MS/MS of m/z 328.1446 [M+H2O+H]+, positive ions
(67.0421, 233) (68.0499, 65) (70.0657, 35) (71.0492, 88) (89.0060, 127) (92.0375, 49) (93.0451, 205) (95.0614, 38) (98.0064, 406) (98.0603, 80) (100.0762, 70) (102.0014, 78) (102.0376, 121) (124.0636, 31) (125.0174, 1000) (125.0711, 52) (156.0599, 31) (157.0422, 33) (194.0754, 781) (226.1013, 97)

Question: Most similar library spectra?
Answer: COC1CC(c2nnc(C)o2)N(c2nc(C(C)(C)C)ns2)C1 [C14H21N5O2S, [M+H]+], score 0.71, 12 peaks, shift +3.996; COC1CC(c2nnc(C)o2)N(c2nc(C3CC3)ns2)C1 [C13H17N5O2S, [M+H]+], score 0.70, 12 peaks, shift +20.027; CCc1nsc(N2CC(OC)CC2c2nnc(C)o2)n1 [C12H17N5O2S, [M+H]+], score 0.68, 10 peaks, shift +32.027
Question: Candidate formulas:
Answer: C13H16F5N3 (+1.0 ppm), C13H19N5O2S (+2.6 ppm), C12H21ClF5N (-4.9 ppm); 34 CHNOPSFCl formulas within 10 ppm
Question: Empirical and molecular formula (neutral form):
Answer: C13H19N5O2S
Question: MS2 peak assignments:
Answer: 194.0754 C9H12N3S+, 125.0174 C5H5N2S+, 98.0064 C4H4NS+, 93.0451 C5H5N2+, 67.0421 C4H5N+
Question: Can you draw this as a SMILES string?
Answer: COC1CC(c2nnc(C)o2)N(c2nc(C(C)C)ns2)C1
Question: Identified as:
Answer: 2-[(2R,4S)-4-methoxy-1-[3-(propan-2-yl)-1,2,4-thiadiazol-5-yl]pyrrolidin-2-yl]-5-methyl-1,3,4-oxadiazole
Question: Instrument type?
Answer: Bruker timsTOF Pro 2
Question: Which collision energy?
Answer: 60 eV
Question: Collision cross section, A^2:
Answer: 171.8
